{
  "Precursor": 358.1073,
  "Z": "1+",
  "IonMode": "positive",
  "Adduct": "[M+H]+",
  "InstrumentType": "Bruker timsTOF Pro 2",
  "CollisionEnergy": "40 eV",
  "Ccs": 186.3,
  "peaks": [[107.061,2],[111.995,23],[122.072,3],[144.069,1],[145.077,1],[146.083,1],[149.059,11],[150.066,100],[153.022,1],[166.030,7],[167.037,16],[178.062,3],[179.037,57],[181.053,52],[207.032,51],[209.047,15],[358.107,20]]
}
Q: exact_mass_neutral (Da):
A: 357.0993
Q: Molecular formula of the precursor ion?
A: C17H17ClN5O2+
Q: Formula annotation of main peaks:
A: 181.053 C9H10ClN2+, 179.037 C9H8ClN2+, 150.066 C7H8N3O+
Q: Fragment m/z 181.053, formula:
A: C9H10ClN2+
Q: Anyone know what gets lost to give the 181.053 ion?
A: C8H7N3O2
Q: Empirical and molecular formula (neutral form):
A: C17H16ClN5O2
Q: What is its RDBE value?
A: 12
Q: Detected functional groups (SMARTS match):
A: amide; pyridine; imidazole; aryl chloride
Q: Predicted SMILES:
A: O=C(c1c(CC)nc2ccc(Cl)cn12)N1CCc2n[nH]c(=O)cc2C1
